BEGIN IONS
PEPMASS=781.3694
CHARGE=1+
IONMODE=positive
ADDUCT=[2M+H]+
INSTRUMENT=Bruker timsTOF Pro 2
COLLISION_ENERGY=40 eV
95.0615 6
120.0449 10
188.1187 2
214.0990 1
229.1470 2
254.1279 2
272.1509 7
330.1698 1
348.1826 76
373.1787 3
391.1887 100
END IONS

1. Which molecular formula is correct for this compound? C21H22N6O2
2. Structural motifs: amide; aniline nitrogen; urea; benzene ring; imidazole
3. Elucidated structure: c1cc(C(=O)Nc2ccc3c(c2)N(C(N)=O)CC3)ccc1NCc1nccn1C
